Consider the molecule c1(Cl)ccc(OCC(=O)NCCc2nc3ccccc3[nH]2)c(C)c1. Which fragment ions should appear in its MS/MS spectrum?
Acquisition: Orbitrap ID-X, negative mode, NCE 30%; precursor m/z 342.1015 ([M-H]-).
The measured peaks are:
#m/z (Th) | RA
131.0608 | 14
140.0266 | 12
141.0105 | 100
143.0608 | 6
145.0764 | 2
160.0873 | 37
170.0717 | 2
172.0874 | 2
198.0319 | 59
284.0951 | 41
342.1005 | 8
